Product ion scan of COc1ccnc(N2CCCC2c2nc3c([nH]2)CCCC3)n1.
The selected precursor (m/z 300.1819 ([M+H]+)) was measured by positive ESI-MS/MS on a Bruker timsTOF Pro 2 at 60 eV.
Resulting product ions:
5 to 30%: 77.0389, 79.0545, 109.0400
over 30%: 132.0690, 147.0925, 160.1001, 175.1238
CCS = 172.2
